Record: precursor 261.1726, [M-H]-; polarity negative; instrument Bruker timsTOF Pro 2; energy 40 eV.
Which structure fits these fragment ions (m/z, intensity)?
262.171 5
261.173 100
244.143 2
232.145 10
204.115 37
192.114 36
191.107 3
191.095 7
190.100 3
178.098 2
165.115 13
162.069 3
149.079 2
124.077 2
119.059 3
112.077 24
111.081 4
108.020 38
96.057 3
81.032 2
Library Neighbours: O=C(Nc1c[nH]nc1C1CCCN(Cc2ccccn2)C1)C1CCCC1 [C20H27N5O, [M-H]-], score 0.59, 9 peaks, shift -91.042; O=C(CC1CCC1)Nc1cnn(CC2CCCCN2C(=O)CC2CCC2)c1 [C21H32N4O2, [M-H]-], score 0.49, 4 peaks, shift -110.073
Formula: C14H22N4O
Precursor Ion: C14H21N4O-
Smiles: O=C(Nc1c[nH]nc1C1CCCNC1)C1CCCC1
